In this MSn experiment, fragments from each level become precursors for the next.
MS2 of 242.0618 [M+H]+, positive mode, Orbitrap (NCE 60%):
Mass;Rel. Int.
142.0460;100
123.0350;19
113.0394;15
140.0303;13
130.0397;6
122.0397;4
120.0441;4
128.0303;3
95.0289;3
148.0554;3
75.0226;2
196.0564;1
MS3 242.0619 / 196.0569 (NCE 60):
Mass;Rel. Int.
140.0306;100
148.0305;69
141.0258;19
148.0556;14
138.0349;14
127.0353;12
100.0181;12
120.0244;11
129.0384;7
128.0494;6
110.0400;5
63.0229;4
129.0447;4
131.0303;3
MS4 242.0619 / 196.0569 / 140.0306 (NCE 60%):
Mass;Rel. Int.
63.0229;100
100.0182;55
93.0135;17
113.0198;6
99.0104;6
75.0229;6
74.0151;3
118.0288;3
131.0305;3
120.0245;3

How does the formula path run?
C11H10F2NO3+, minus CH2O2 gives C10H8F2NO+, minus C3H4O gives C7H4F2N+
Q: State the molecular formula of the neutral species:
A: C11H9F2NO3
Q: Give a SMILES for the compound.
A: O=C(O)C1CC(=O)N(c2c(F)cccc2F)C1
Q: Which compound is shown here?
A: 1-(2,6-difluorophenyl)-5-oxopyrrolidine-3-carboxylic acid
